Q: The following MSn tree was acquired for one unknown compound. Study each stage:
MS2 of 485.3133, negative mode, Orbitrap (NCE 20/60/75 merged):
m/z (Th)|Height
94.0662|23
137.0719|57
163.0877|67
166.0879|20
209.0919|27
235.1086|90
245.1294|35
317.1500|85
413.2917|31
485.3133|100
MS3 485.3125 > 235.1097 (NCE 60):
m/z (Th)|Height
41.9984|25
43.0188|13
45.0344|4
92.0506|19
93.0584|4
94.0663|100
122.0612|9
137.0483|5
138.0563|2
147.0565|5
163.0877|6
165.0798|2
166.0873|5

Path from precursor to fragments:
C27H41N4O4- -(C15H26N2O)-> C12H15N2O3-
Precursor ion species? [M-H]-. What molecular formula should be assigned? C27H42N4O4. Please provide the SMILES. CCOC(=O)c1c(C)[nH]c(C(=O)N2CCC(CC(=O)N3CCN(C4CCCCC4)CC3)CC2)c1C.
